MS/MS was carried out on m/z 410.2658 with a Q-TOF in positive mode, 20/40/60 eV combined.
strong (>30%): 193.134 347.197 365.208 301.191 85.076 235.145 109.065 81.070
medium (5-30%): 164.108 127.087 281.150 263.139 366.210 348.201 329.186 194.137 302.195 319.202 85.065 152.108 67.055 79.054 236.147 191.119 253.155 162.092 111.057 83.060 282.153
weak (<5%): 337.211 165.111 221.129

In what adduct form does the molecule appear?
[M+H]+
Mass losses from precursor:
C2H7N (dimethylamine or ethylamine) to 365.208
Which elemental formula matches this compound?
C21H35N3O5
What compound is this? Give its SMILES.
CN(C)C(=O)C1CN(C(=O)CC2(O)CCCC2)CCN1C(=O)CC1(O)CCCC1
Identity:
1,4-bis[2-(1-hydroxycyclopentyl)acetyl]-N,N-dimethylpiperazine-2-carboxamide
